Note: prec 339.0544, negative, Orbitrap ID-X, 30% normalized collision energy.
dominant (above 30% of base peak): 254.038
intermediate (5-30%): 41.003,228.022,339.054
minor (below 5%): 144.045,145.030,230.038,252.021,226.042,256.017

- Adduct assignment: [M-H]-
- Neutral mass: 340.0615
- Which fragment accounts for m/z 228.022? C13H7ClNO-
- Candidate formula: C18H13ClN2O3
- Sum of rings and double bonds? 13
- Please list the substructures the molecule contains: amide, ketone, benzene ring, aryl chloride
- Write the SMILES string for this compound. c1(C)cc(C(=O)Nc2ccc(Cl)cc2C(=O)c2ccccc2)on1
